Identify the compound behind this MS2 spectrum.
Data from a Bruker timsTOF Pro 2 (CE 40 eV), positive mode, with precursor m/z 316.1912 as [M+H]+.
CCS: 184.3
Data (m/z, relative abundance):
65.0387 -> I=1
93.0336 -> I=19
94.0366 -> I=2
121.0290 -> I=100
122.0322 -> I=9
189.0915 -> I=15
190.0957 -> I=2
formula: C19H25NO3
smiles: C1CCC(Oc2cccc(C(=O)N3CCC(O)(C4CC4)C3)c2)C1
